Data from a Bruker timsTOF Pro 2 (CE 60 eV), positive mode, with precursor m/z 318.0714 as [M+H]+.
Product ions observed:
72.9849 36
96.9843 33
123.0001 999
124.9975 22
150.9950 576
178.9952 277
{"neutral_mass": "317.0630", "formula": "C14H14ClF2NO3", "groups": "amide; alcohol; benzene ring; furan; aryl chloride", "smiles": "CC(O)CN(CC(F)F)C(=O)c1ccc(Cl)c2occc12"}
